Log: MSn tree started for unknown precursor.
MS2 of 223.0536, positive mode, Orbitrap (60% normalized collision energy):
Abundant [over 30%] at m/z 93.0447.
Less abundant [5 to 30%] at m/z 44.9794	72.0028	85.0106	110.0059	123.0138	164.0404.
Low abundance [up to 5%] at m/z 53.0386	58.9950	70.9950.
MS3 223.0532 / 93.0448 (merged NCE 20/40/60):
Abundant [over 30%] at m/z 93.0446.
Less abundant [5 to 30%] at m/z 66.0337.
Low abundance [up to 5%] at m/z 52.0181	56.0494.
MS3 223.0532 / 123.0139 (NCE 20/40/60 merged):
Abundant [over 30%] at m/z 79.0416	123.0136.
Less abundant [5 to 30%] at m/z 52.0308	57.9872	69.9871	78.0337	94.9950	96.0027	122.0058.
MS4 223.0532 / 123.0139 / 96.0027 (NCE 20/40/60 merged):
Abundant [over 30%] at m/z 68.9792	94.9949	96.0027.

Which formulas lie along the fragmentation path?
C10H11N2O2S+, minus C4H6NO2 gives C6H5NS+, minus CHN gives C5H4S+
Question: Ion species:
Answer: [M+H]+
Question: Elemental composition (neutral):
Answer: C10H10N2O2S
Question: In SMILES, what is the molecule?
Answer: CCc1nc(-n2cccc2)sc1C(=O)O
